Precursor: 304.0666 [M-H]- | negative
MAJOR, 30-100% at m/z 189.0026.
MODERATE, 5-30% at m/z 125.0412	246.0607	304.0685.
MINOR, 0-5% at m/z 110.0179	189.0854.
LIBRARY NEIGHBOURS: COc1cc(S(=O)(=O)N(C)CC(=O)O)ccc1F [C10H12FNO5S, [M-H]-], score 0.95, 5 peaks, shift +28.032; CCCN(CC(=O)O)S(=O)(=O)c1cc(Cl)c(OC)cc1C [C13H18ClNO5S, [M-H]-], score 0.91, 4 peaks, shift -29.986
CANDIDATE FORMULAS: C7H15Cl2F2N7 (+1.5 ppm), C12H16FNO5S (+1.8 ppm), C10H19ClF2NO3P (-6.7 ppm), C8H10ClF2N9 (+7.5 ppm), C13H15N5S2 (-9.9 ppm); 51 CHNOPSFCl formulas within 10 ppm
FORMULA: C12H16FNO5S
PRECURSOR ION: C12H15FNO5S-
FRAGMENTS: 246.0607 C10H13FNO3S-; 189.0026 C7H6FO3S-; 125.0412 C7H6FO-
SMILES: CCCN(CC(=O)O)S(=O)(=O)c1ccc(OC)c(F)c1
NAME: 2-(N-propyl-3-fluoro-4-methoxybenzenesulfonamido)acetic acid
INSTRUMENT: Bruker timsTOF Pro 2
COLLISION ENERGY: 20 eV
CCS: 167.5
